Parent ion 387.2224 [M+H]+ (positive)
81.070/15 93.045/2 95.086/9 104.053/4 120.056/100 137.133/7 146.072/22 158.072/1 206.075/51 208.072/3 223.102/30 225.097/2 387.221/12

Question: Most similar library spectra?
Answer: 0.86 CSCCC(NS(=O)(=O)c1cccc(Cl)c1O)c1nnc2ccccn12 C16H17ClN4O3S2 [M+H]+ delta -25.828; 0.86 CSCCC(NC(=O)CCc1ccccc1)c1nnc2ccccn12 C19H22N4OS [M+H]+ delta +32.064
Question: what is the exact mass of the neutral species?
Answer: 386.2140
Question: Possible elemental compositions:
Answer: C19H35N2O2PS (-1.5 ppm), C21H30N4OS (+2.8 ppm), C11H25F3N10O2 (+9.6 ppm); 61 CHNOPSFCl formulas within 10 ppm
Question: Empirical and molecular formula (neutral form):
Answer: C21H30N4OS
Question: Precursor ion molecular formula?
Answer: C21H31N4OS+
Question: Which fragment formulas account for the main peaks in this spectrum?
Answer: 223.102 C10H15N4S+, 206.075 C10H12N3S+, 146.072 C8H8N3+, 120.056 C6H6N3+, 81.070 C6H9+
Question: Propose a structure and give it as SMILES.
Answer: CSCCC(NC(=O)C1CCC2CCCCC2C1)c1nnc2ccccn12
Question: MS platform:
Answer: Bruker timsTOF Pro 2
Question: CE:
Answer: 40 eV
Question: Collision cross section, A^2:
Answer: 202.7
